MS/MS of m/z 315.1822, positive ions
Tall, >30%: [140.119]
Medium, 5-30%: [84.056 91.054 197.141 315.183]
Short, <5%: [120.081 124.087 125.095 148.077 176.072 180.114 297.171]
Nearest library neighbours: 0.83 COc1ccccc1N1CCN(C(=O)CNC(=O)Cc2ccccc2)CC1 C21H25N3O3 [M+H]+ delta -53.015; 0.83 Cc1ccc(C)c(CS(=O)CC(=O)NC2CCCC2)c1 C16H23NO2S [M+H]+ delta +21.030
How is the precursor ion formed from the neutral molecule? [M+H]+
Which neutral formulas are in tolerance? C17H22N4O2 (+2.1 ppm), C16H26O6 (+6.3 ppm), C14H26N4O2S (-8.7 ppm), C15H21F3N4 (+9.8 ppm); 28 CHNOPSFCl formulas within 10 ppm
Identify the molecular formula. C17H22N4O2
Peak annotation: 297.171 C17H21N4O+; 197.141 C9H17N4O+; 140.119 C7H14N3+; 91.054 C7H7+; 84.056 C3H6N3+
What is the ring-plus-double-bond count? 9
What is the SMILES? C(C(=O)NCC(=O)Nc1cc(C(C)(C)C)n[nH]1)c1ccccc1
Instrument: Bruker timsTOF Pro 2
CE: stepped 20/40/60 eV
Collision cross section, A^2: 184.5
